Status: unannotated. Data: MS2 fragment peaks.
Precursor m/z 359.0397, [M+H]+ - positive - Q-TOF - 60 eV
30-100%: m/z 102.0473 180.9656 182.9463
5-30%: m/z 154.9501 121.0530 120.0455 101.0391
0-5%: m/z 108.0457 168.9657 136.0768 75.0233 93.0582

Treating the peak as [M+H]+ leaves a neutral of 359.0397 - 1.0073 = 358.0324 Da.
Elemental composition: C17H15BrN2O2, +2.0 ppm, RDBE 11.
Here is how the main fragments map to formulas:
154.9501 C6H4Br+, loss of C11H12N2O2
121.0530 C7H7NO+, loss of C10H9BrNO
120.0455 C7H6NO+, loss of C10H10BrNO
108.0457 C6H6NO+, loss of C11H10BrNO
Fragment-to-structure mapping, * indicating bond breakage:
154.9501 *c1ccccc1Br
121.0530 *Nc1ccccc1OC
120.0455 *Nc1ccccc1OC
108.0457 *Nc1ccccc1O*
In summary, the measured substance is c1ccc(NCc2ncc(-c3ccccc3Br)o2)c(OC)c1, of composition C17H15BrN2O2.
